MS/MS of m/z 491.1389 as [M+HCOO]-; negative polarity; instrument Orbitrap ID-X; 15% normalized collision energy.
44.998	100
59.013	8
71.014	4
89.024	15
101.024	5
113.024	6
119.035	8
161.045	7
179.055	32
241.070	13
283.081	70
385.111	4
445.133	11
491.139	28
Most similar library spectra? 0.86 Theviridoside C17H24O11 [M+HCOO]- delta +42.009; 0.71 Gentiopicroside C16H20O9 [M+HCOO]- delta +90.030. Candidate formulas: C13H22ClF3N8O4 (+0.5 ppm), C25H15FN8 (+0.7 ppm), C16H24ClFN8O2S (-1.9 ppm), C19H26O12 (-3.9 ppm), C21H24Cl2N6O (+4.1 ppm); 135 CHNOPSFCl formulas within 5 ppm. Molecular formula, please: C19H26O12. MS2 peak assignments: 445.133 C19H25O12-, 283.081 C13H15O7-, 241.070 C11H13O6-, 179.055 C6H11O6-, 119.035 C4H7O4-, 89.024 C3H5O3-, 59.013 C2H3O2-, 44.998 CHO2-. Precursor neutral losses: CH2O2 (formic acid from the adduct) to 445.133. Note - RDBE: 7. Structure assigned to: Daphylloside. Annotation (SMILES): COC(=O)C1=COC(OC2OC(CO)C(O)C(O)C2O)C2C(COC(C)=O)=CC(O)C12.
